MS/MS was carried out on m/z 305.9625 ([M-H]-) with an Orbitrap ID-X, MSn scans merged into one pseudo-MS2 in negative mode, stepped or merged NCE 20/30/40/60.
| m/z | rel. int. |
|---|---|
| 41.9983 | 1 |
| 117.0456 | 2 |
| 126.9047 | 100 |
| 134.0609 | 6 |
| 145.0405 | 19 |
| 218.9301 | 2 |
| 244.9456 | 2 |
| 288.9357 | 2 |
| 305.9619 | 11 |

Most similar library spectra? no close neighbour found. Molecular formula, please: C9H10INO3. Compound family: Amino acids, peptides, and analogues. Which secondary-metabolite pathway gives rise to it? Amino acids and Peptides; Small peptides. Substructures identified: carboxylic acid, phenol, primary amine, benzene ring. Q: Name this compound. 3-Iodo-L-tyrosine. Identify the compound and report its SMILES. Ic1cc(CC(N)C(=O)O)ccc1O. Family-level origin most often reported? Hominidae.
